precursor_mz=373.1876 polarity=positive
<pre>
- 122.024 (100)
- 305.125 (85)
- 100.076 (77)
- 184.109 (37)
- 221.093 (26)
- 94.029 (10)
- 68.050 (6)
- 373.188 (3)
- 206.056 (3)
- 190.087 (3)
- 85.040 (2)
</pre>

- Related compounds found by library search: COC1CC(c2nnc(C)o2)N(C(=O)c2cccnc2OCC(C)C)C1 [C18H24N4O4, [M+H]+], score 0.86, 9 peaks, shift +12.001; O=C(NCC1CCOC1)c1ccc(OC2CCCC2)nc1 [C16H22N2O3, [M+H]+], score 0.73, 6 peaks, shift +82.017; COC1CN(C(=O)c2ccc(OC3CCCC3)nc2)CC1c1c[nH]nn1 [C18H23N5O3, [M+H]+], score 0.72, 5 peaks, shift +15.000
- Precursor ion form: [M+H]+
- Assigned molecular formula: C19H24N4O4
- Major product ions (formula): 305.125 C14H17N4O4+, 221.093 C11H13N2O3+, 184.109 C8H14N3O2+, 122.024 C6H4NO2+, 100.076 C5H10NO+, 94.029 C5H4NO+, 68.050 C4H6N+
- Give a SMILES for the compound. COC1CC(c2nnc(C)o2)N(C(=O)c2ccc(OC3CCCC3)nc2)C1
- Which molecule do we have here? 2-(cyclopentyloxy)-5-[(2R,4S)-4-methoxy-2-(5-methyl-1,3,4-oxadiazol-2-yl)pyrrolidine-1-carbonyl]pyridine
- Instrument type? Bruker timsTOF Pro 2
- CE: 20/40/60 eV combined
- Collision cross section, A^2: 192.6
